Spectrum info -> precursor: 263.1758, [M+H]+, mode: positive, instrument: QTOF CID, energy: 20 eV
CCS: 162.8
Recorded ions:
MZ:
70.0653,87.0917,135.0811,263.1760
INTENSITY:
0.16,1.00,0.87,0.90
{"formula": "C15H22N2O2", "smiles": "COc1ccc(C(C)CC(=O)N2CCC(N)C2)cc1"}
